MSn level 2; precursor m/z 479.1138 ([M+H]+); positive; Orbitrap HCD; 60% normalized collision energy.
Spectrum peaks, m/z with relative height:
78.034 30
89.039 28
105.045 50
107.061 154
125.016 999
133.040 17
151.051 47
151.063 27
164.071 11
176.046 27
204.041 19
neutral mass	478.1044
precursor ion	C24H20ClN4O5+
fragments	125.016 C7H6Cl+, 78.034 C5H4N+
diagnostic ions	125.016 = chlorobenzyl
formula	C24H19ClN4O5
rdbe	17
groups	amide; benzene ring; pyridine; pyrimidine; aryl chloride
smiles	O=C(Cn1c(=O)n(Cc2ccc(Cl)cc2)c(=O)c2ncccc21)Nc1ccc2c(c1)OCCO2
